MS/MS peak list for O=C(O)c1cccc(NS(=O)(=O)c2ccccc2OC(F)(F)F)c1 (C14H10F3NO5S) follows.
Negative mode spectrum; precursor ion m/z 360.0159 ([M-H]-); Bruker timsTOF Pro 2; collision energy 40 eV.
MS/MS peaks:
strong (>30%): 166.0664 84.9910 [CF3O-]
medium (5-30%): 360.0163 [C14H9F3NO5S-] 316.0250 [C13H9F3NO3S-] 230.0276 [C12H8NO2S-] 224.9843 [C7H4F3O3S-] 136.0404 [C7H6NO2-] 135.0318 92.0508 [C6H6N-] 91.0430 [C6H5N-]
weak (<5%): 296.0528 239.9948 [C7H5F3NO3S-] 183.0685 182.0596 90.0351 [C6H4N-]
Ion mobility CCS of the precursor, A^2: 169.1
